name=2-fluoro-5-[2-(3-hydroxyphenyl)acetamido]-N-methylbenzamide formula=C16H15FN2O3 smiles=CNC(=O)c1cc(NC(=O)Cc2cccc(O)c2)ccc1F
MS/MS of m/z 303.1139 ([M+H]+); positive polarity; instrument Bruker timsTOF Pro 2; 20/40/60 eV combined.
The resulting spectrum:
Tall, 30-100%: 107.049 [C7H7O+] 169.078 [C8H10FN2O+] 272.072 [C15H11FNO3+] 303.115 [C16H16FN2O3+]. Medium, 5-30%: 77.039 [C6H5+] 79.054 [C6H7+] 83.029 108.025 [C6H3FN+] 110.040 [C6H5FN+] 112.056 [C6H7FN+] 138.035 [C7H5FNO+] 164.015 [C8H3FNO2+]. Short, 0-5%: 92.050 [C6H6N+] 95.029 [C6H4F+] 198.072 [C13H9FN+].
